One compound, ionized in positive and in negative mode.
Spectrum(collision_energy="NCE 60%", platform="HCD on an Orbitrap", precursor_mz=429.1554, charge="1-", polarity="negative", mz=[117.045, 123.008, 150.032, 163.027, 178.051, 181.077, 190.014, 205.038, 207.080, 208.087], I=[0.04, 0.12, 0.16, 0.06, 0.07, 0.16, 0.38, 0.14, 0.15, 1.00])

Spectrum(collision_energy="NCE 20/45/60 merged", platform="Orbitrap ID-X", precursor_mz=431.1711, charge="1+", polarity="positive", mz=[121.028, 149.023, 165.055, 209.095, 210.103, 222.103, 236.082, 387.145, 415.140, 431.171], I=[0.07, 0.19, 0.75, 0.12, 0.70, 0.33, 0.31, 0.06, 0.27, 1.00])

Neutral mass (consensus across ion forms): 430.1627 from 429.1554 as [M-H]-, 430.1638 from 431.1711 as [M+H]+
Empirical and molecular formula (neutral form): C24H22N4O4
MS2 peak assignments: from the [M-H]- precursor, 208.087 C13H10N3-; 207.080 C13H9N3-; 178.051 C9H8NO3-; 117.045 C7H5N2-
Proposed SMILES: COc1ccc(C(=O)NCC(=O)Nc2ccc(-n3cnc4ccccc43)cc2)cc1OC
